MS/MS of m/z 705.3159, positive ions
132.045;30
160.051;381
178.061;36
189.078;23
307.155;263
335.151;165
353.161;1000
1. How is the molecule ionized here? [2M+H]+
2. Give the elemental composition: C19H20N4O3
3. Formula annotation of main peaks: 353.161 C19H21N4O3+; 335.151 C19H19N4O2+; 307.155 C18H19N4O+; 160.051 C8H6N3O+
4. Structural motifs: carboxylic acid; amide; benzene ring
5. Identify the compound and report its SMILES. c1cc2c(cc1C(=O)NCC(CC)(C(=O)O)c1ccccc1)nnn2C
6. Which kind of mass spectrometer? Bruker timsTOF Pro 2
7. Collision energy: stepped 20/40/60 eV
8. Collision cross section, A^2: 255.0
